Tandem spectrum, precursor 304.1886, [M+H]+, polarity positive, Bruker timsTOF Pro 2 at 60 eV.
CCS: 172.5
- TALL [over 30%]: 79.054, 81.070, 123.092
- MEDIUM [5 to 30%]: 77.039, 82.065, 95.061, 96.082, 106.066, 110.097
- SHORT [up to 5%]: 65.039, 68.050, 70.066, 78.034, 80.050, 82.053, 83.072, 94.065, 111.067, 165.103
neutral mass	303.1808
precursor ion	C14H22N7O+
fragments	165.103 C9H13N2O+; 123.092 C7H11N2+; 110.097 C7H12N+; 96.082 C6H10N+; 95.061 C5H7N2+; 81.070 C6H9+; 79.054 C6H7+; 77.039 C6H5+
formula	C14H21N7O
rdbe	8
groups	secondary amine
smiles	Cc1nc(C2(NCc3nnnn3C3CC3)CCCCC2)no1
